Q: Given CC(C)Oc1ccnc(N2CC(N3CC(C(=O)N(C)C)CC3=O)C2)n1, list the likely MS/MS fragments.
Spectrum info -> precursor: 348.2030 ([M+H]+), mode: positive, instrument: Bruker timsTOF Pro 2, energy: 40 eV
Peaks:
108.0447:5[C6H6NO+] 124.0511:17[C5H6N3O+] 128.0712:4[C6H10NO2+] 140.0711:10[C7H10NO2+] 150.0666:100[C7H8N3O+] 179.0932:22[C8H11N4O+] 261.0988:5[C12H13N4O3+] 306.1567:19[C14H20N5O3+]
